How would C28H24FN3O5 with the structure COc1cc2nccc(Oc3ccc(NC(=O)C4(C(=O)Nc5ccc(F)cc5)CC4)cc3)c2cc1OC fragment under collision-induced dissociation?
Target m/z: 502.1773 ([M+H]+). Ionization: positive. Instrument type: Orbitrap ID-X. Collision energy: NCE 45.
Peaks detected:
{297.123, 319};{307.108, 70};{323.102, 999};{347.138, 46};{391.128, 137};{502.177, 82}
